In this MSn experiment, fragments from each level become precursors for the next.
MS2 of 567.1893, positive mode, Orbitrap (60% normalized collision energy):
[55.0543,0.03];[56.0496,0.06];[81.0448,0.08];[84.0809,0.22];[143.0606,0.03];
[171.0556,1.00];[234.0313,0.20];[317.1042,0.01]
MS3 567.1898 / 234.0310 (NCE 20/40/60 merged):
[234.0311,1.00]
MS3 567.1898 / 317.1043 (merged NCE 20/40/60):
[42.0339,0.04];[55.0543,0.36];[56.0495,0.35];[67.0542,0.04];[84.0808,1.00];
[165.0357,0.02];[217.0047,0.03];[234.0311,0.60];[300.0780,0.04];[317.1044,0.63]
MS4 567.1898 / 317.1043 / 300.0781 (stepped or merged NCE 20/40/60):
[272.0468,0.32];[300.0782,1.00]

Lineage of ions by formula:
C27H26F3N8OS+, minus C19H19N5O gives C8H7F3N3S+
C27H26F3N8OS+, minus C14H10N4O gives C13H16F3N4S+, minus H3N gives C13H13F3N3S+
What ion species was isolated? [M+H]+
Which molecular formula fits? C27H25F3N8OS
Write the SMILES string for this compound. N#Cc1cc2cc(CN3CCC(Nc4ncnc5sc(CC(F)(F)F)cc45)CC3)c(O)cc2n1Cc1cn[nH]c1
